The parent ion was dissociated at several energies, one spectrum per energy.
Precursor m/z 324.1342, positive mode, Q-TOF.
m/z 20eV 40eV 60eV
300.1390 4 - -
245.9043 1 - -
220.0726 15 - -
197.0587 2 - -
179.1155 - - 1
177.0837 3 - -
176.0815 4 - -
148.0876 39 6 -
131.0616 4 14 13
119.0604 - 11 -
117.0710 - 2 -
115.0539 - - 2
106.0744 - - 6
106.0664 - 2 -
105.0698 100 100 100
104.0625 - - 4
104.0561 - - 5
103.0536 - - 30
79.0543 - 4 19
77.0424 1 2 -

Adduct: [M+H]+
Fragments: 220.0726 C10H10N3O3+; 131.0616 C8H7N2+; 119.0604 C7H7N2+; 105.0698 C8H9+; 103.0536 C8H7+; 79.0543 C6H7+
Formula: C18H17N3O3
Smiles: CC(NC(=O)Cn1c(-c2ccccc2)noc1=O)c1ccccc1
